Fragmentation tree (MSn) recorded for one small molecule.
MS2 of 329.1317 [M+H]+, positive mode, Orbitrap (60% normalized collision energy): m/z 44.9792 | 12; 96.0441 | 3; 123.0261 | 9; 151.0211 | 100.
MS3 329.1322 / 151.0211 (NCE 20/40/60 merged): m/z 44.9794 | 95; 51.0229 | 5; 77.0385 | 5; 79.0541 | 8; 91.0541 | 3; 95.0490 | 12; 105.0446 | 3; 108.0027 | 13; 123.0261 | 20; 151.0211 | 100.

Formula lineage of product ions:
C18H21N2O2S+, minus C10H14N2O gives C8H7OS+
Question: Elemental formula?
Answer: C18H20N2O2S
Question: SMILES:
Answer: CSc1ccccc1C(=O)N1CCCC(Oc2ccncc2)C1
